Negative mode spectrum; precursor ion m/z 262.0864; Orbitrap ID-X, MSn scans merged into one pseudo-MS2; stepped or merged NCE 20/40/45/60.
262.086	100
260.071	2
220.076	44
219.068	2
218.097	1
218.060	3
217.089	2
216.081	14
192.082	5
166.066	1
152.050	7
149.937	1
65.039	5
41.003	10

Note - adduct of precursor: [M-H]-
Candidate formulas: C9H14F5NO2 (-3.0 ppm), C17H13NO2 (-3.6 ppm), C11H18ClNO4 (+4.7 ppm); 12 CHNOPSFCl formulas within 5 ppm
Molecular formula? C17H13NO2
Precursor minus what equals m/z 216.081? CH2O2
Which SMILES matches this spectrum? c1(O)cc(O)cc(C=Cc2ccnc3ccccc23)c1
What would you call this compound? RV01
